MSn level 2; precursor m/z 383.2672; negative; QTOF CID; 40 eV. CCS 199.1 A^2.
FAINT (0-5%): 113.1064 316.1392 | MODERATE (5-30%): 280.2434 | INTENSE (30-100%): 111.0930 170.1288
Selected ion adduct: [M+HCOO]-
Monoisotopic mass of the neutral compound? 338.2682
Give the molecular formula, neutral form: C18H34N4O2
Formula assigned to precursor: C19H35N4O4-
Which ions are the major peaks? 170.1288 C8H16N3O-; 113.1064 C6H13N2-; 111.0930 C6H11N2-
Elucidated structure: N1(C(=O)NCC2CCCCC2CC)CCCCC1CNC(=O)NC
